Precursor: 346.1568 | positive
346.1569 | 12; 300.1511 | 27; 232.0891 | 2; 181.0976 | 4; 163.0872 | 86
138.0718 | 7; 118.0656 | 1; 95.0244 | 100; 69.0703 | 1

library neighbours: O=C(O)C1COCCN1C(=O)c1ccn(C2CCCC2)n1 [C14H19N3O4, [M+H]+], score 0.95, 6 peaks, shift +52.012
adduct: [M+H]+
candidate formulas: C11H26ClFN5O2P (-0.4 ppm), C12H26Cl2FN5O (-0.9 ppm), C18H20FN3O3 (+1.9 ppm), C16H25FNO4P (-2.9 ppm), C13H26F2NO5P (-6.2 ppm); 59 CHNOPSFCl formulas within 10 ppm
formula: C18H20FN3O3
fragments: 300.1511 C17H19FN3O+, 138.0718 C8H9FN+, 95.0244 C4H3N2O+
smiles: O=C(NC(Cc1ccc(F)cc1)C(=O)O)c1ccn(C2CCCC2)n1
instrument: Bruker timsTOF Pro 2
collision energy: stepped 20/40/60 eV
ccs: 180.2
